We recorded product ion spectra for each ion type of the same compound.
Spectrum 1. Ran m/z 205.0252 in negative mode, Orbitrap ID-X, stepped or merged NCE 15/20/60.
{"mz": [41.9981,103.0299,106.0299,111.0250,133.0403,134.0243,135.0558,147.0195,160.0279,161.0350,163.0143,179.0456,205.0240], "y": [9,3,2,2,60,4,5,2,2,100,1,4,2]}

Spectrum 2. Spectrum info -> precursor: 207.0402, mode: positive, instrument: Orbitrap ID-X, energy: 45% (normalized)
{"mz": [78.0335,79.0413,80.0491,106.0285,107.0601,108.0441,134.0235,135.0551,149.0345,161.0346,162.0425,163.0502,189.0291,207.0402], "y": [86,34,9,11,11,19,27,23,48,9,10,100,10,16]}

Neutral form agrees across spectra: 206.0325 from 205.0252 as [M-H]-, 206.0329 from 207.0402 as [M+H]+.
- Neutral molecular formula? C9H6N2O4
- Key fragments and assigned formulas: from the [M-H]- precursor, 161.0350 C8H5N2O2-; 134.0243 C7H4NO2-; 133.0403 C7H5N2O-; 103.0299 C6H3N2-; 41.9981 CNO-
- Predicted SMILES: O=C(O)CN1C(=O)c2ccncc2C1=O
